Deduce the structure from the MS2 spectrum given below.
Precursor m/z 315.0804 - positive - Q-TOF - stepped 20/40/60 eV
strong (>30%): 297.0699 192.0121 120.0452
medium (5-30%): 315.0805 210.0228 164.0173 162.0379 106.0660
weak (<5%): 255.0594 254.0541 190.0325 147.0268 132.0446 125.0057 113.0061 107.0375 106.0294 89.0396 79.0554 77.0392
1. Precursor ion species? [M+H]+
2. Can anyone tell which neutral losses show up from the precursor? H2O (water) to 297.0699
3. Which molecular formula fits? C16H14N2O3S
4. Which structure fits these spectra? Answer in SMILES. Cc1ccc(-c2nc(C(=O)Nc3cccc(CO)c3)cs2)o1
